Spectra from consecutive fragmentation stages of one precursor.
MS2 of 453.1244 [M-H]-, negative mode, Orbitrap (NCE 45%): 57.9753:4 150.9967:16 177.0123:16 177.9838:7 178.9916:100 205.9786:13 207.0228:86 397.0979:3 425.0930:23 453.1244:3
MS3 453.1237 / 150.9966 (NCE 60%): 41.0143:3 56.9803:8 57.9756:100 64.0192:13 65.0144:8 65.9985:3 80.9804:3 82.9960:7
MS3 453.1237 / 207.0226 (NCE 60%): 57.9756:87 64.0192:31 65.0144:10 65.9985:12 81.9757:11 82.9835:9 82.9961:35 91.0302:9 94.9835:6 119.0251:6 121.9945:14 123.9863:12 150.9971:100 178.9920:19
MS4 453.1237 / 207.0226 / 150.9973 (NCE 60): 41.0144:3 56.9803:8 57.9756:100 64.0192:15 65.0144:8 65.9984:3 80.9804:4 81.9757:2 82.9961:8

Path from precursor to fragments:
C22H21N4O5S-, minus C16H18N2O4 gives C6H3N2OS-
C22H21N4O5S-, minus C13H14N2O3 gives C9H7N2O2S-, minus C3H4O gives C6H3N2OS-
Formula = C22H22N4O5S
Smiles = Cn1ccc(C(=O)N2CCCCC2C(=O)Nc2nc3cc4c(cc3s2)OCCO4)cc1=O
